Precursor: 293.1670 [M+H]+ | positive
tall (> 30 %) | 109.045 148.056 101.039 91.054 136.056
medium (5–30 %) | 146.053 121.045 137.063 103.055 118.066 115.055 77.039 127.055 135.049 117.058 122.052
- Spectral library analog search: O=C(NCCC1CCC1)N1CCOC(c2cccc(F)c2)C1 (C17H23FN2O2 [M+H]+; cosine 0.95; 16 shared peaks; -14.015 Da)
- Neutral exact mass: 292.1587
- what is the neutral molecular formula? C16H21FN2O2
- Exercise: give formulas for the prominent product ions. 148.056 C9H7FN+; 109.045 C7H6F+; 101.039 C8H5+
- SMILES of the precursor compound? O=C(NCCC1CC1)N1CCOC(c2cccc(F)c2)C1
- Instrument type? Bruker timsTOF Pro 2
- Energy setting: 60 eV
- CCS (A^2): 170.9
